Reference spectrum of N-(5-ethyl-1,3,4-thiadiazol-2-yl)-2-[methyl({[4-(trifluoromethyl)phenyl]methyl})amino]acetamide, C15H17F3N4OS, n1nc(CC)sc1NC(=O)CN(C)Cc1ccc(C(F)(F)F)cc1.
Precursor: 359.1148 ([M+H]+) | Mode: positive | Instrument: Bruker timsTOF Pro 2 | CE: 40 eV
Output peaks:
mass|Int.
159.042|999
202.084|323
